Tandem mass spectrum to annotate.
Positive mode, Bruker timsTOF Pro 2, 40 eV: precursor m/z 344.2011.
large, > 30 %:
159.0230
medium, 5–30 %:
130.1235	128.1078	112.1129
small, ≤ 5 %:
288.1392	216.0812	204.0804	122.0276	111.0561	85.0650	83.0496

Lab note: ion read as [M+H]+, so M = 344.2011 - 1.0073 = 343.1938 Da.
Accurate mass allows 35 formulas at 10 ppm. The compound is C16H29N3O3S (+2.5 ppm, 4 rings plus double bonds).
Assigned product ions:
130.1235 C7H16NO+, loss of C9H14N2O2S
128.1078 C7H14NO+, loss of C9H16N2O2S
112.1129 C7H14N+, loss of C9H16N2O3S
Explained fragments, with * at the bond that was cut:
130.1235 *N(CC)CC1CCOC1
128.1078 *N(CC)CC1CCOC1
Everything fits CCN(CC1CCOC1)S(=O)(=O)c1c(C)nn(C(C)(C)C)c1C, a C16H29N3O3S molecule.
